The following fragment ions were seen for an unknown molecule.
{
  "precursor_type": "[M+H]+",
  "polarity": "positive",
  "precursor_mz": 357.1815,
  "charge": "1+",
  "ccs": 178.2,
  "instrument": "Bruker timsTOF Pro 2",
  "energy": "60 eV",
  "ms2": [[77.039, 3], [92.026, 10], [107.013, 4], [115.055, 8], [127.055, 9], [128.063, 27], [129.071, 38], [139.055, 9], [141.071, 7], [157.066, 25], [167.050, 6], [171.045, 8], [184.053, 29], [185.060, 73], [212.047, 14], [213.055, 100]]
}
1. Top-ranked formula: C20H24N2O4
2. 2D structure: CCOc1ccccc1Oc1ccccc1C(=O)N1CCOC(CN)C1
